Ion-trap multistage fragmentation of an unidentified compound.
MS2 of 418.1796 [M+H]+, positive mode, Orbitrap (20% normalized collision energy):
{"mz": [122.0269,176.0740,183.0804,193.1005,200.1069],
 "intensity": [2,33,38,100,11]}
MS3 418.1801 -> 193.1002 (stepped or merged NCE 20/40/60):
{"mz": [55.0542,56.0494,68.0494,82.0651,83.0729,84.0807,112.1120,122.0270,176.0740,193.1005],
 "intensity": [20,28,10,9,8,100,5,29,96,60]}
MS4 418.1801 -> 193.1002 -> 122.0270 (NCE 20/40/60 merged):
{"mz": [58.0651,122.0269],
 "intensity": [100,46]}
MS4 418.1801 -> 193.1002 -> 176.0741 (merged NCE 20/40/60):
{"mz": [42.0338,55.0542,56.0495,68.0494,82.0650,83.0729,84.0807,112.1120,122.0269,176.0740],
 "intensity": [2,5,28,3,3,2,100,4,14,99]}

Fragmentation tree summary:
C21H28N3O4S+ -(C14H11NO2)-> C7H17N2O2S+ -(C4H9N)-> C3H8NO2S+
C21H28N3O4S+ -(C14H11NO2)-> C7H17N2O2S+ -(H3N)-> C7H14NO2S+
Suggest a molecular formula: C21H27N3O4S
Elucidated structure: CCS(=O)(=O)N1CCC(NC(=O)NCc2cccc(Oc3ccccc3)c2)CC1
